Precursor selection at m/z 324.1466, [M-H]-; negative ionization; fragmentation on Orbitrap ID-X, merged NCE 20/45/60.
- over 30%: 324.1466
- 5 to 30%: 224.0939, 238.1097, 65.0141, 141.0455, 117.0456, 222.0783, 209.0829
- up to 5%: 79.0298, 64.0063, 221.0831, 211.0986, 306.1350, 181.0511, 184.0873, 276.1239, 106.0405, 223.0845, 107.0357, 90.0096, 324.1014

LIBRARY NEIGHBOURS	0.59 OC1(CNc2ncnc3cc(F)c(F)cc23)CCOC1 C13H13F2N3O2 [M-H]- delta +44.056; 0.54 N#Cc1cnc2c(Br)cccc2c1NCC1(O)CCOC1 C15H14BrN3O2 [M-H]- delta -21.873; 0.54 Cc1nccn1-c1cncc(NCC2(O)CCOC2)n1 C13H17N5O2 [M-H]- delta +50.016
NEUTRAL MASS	325.1539
FORMULA	C17H19N5O2
SMILES	Cc1nc(NCC2(O)CCOC2)c2cnn(-c3ccccc3)c2n1
